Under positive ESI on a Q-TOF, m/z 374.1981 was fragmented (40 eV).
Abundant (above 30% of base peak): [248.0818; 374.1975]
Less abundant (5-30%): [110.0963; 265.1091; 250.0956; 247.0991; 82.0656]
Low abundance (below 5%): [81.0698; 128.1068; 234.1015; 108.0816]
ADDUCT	[M+H]+
CANDIDATE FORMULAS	C15H29F2NO7 (-1.0 ppm), C22H23N5O (+1.5 ppm), C15H33Cl2N3O3 (+2.5 ppm); 52 CHNOPSFCl formulas within 10 ppm
FORMULA	C22H23N5O
NAME	N-{1-azabicyclo[2.2.2]octan-3-yl}-1-phenyl-3-(pyridin-3-yl)-1H-pyrazole-4-carboxamide
SMILES	O=C(NC1CN2CCC1CC2)c1cn(-c2ccccc2)nc1-c1cccnc1
